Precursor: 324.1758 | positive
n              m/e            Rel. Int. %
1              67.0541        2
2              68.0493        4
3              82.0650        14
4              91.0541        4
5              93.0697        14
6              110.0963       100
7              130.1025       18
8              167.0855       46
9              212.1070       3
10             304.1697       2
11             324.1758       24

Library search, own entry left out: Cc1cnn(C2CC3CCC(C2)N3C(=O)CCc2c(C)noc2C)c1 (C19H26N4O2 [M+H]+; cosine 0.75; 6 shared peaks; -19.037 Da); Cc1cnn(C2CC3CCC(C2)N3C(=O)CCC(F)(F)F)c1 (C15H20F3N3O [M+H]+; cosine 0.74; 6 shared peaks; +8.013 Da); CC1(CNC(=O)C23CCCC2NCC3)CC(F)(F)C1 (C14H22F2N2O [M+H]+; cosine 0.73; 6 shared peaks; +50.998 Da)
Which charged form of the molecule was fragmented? [M+H]+
Formula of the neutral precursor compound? C21H22FNO
Note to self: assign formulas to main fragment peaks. 167.0855 C13H11+; 130.1025 C7H13FN+; 110.0963 C7H12N+
Degrees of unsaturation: 11
Structure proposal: O=C(Cc1ccc(-c2ccccc2)cc1)N1C2CCC1CC(F)C2
Instrument: Orbitrap ID-X
Which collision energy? NCE 45%
